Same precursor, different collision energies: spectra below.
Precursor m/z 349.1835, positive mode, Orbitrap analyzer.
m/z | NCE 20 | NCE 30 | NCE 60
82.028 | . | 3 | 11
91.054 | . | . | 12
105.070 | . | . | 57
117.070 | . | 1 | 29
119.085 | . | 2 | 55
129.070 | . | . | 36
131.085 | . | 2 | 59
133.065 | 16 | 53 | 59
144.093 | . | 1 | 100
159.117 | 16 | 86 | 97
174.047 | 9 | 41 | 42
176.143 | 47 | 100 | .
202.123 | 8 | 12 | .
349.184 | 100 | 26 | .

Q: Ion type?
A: [M+H]+
Q: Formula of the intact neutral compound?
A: C18H22F2N4O
Q: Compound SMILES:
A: Cc1cc(C)cc(C2CCN(C(=O)Nc3cnn(CC(F)F)c3)C2)c1
